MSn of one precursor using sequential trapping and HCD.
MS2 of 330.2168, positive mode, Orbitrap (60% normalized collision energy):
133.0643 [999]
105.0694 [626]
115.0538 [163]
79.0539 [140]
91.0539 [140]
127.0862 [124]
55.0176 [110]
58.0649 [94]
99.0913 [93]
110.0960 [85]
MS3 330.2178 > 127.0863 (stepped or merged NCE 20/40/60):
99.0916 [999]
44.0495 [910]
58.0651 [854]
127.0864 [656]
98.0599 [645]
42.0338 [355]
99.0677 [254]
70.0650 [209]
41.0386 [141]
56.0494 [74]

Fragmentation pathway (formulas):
C19H28N3O2+ -(C13H17NO)-> C6H11N2O+
1. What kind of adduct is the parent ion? [M+H]+
2. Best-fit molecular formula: C19H27N3O2
3. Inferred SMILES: CCc1ccccc1C(=O)NC1CCN(C2CCN(C)C2=O)CC1
